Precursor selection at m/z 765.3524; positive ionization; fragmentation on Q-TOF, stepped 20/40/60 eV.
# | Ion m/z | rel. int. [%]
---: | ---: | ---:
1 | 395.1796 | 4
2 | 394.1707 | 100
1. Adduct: [2M+Na]+
2. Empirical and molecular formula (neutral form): C18H24F3N3O2
3. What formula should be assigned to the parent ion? C36H48F6N6NaO4+
4. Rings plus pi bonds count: 7
